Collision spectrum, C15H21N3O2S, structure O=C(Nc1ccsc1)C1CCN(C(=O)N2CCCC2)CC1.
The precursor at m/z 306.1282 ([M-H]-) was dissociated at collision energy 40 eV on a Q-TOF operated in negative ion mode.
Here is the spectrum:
strong (>30%): 98.008 306.129
medium (5-30%): 80.051 96.999 108.045 110.061 113.071 123.986 180.049 181.134 192.049
weak (<5%): 136.040 158.061 207.112
